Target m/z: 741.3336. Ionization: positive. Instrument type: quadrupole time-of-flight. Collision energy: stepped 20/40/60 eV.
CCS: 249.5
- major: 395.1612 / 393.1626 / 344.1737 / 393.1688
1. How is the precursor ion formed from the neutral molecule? [2M+H]+
2. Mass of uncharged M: 370.1641
3. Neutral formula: C19H22N4O4
